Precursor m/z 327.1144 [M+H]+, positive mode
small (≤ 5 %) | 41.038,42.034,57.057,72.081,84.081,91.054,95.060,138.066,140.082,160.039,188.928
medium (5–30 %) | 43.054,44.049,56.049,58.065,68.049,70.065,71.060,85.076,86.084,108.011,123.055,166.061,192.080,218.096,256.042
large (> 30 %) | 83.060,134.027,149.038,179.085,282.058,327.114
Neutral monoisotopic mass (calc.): 326.1082. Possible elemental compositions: C10H17ClF2N6O2 (+0.5 ppm), C16H17F3N2S (+2.1 ppm), C15H19ClF4O (+3.3 ppm), C10H22N4O4S2 (-3.4 ppm), C17H20ClFO3 (-4.2 ppm); 34 CHNOPSFCl formulas within 5 ppm. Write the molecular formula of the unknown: C10H22N4O4S2. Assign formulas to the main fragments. 282.058 C8H16N3O4S2+; 149.038 C4H9N2O2S+; 134.027 C4H8NO2S+. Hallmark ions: 70.065 = pyrrolinium (proline/pyrrolidine immonium). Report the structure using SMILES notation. CN(C)S(=O)(=O)N1CCN(S(=O)(=O)N2CCCC2)CC1. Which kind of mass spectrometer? Orbitrap ID-X. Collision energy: NCE 20/30/60 merged.
